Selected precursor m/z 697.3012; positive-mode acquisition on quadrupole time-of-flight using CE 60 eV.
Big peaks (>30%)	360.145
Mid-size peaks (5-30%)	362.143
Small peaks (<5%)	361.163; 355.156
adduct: [2M+Na]+
formula: C17H24ClN3O2
